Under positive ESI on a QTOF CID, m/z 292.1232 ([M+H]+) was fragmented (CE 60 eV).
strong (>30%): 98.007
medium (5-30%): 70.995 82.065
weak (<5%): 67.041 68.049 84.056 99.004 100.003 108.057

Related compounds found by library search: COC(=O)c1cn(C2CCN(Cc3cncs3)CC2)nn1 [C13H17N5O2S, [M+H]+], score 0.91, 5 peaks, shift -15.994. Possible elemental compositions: C13H17N5OS (+1.9 ppm), C7H19F2N5O3S (-6.0 ppm), C8H17F4N5S (+6.3 ppm), C9H17N5O6 (-6.7 ppm), C15H15F2N3O (-8.2 ppm); 26 CHNOPSFCl formulas within 10 ppm. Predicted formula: C13H17N5OS. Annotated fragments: 98.007 C4H4NS+; 82.065 C5H8N+. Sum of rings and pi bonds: 8. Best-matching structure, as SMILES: CC(=O)Nc1ccn(C2CCN(Cc3cncs3)C2)n1.
